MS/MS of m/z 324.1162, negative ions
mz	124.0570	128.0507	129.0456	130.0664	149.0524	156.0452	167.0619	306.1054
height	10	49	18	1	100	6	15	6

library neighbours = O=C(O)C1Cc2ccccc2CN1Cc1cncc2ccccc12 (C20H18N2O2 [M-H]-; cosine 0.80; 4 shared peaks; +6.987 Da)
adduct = [M-H]-
candidate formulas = C12H21ClF5NO (+0.9 ppm), C18H16FN3O2 (+2.5 ppm), C8H17F2N9OS (-3.1 ppm), C13H16F5N3O (+6.5 ppm), C12H21ClFN3O4 (+9.3 ppm); 48 CHNOPSFCl formulas within 10 ppm
formula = C18H16FN3O2
smiles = Cc1c(F)cc(C(N)=O)cc1NC(=O)Cc1c[nH]c2ccccc12
instrument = Bruker timsTOF Pro 2
collision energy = 40 eV
ccs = 180.5
